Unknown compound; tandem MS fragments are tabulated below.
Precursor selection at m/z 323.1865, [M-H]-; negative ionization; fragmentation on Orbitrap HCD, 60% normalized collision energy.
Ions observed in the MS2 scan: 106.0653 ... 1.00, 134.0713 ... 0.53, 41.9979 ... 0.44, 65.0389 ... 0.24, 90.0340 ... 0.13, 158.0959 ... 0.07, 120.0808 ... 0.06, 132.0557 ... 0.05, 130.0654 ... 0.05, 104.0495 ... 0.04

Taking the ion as [M-H]-, the neutral mass is 323.1865 + 1.0073 = 324.1938 Da.
My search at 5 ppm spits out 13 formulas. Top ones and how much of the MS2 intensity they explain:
C14H24F4N4 +0.2 ppm, 50%
C12H21FN10 +0.9 ppm, 83%
C9H22F2N10O -2.6 ppm, 69%
C12H29N4O4P +3.5 ppm, 28%
C19H24N4O -3.8 ppm, 100%
Peak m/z 41.9979 is consistent with CNO-, a subformula of C19H24N4O but not of C12H21FN10.
Note: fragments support C19H24N4O best. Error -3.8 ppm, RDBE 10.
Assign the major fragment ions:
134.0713 C7H8N3-, loss of C12H15NO
120.0808 C8H10N-, loss of C11H13N3O
106.0653 C7H8N-, loss of C12H15N3O
90.0340 C6H4N-, loss of C13H19N3O
41.9979 CNO-, loss of C18H23N3; cyanate
All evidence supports C19H24N4O with the connectivity CCC(Nc1ccc(C)cc1C)C(=O)NN=Cc1cccc(C)n1.
